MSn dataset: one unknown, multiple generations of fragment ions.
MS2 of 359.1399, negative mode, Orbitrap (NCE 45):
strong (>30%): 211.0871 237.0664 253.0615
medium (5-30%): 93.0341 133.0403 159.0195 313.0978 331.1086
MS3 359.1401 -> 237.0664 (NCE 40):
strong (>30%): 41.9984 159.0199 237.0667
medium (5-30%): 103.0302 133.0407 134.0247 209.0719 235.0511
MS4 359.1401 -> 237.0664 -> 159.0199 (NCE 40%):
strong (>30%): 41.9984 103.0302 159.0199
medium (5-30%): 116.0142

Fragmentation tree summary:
C22H19N2O3- -(C8H10O)-> C14H9N2O2- -(C6H6)-> C8H3N2O2-
Adduct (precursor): [M-H]-. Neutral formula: C22H20N2O3. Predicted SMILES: CCOc1ccccc1C(=O)Nc1cccc(NC(=O)c2ccccc2)c1.
